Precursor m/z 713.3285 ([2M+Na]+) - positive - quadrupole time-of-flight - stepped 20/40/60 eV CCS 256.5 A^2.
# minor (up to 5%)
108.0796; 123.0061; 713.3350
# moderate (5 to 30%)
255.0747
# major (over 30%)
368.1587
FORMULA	C18H23N3O4
SMILES	c1cc(C)ccc1-c1noc(CCC(=O)NC(C(=O)O)C(C)(C)C)n1
NAME	3,3-dimethyl-2-{3-[3-(4-methylphenyl)-1,2,4-oxadiazol-5-yl]propanamido}butanoic acid
